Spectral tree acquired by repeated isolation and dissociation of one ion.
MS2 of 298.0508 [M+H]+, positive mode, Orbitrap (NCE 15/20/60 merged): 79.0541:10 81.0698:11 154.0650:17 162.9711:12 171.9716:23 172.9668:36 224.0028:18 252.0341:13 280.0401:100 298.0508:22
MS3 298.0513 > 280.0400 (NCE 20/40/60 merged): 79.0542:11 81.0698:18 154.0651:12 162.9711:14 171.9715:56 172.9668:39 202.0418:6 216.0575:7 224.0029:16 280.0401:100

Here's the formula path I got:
C13H14Cl2N3O+ -(H2O)-> C13H12Cl2N3+
Molecular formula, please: C13H13Cl2N3O. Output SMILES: OC1(Cc2cn(-c3ccc(Cl)c(Cl)c3)nn2)CCC1.
